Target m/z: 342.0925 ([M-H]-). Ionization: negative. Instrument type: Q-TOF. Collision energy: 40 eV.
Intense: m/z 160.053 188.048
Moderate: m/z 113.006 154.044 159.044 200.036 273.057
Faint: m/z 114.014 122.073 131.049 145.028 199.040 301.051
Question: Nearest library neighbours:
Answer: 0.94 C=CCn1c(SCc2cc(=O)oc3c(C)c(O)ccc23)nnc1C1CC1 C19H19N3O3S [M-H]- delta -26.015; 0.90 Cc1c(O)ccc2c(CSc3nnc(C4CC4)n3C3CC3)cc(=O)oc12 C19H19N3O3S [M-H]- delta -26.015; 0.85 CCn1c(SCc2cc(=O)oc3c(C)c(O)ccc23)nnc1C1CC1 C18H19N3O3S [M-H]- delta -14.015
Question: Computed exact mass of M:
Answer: 343.0991
Question: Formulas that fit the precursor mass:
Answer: C15H11F2N7O (+1.3 ppm), C17H17N3O3S (+2.1 ppm), C15H19F2N3S2 (+2.7 ppm), C9H16ClF2N7O3 (+7.7 ppm); 77 CHNOPSFCl formulas within 10 ppm
Question: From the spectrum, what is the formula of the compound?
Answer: C17H17N3O3S
Question: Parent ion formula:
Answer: C17H16N3O3S-
Question: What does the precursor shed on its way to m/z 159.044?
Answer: C7H9N3OS
Question: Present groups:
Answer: phenol, thioether, benzene ring
Question: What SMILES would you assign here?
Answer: C=CCn1c(C)nnc1SCc1cc(=O)oc2c(C)c(O)ccc12
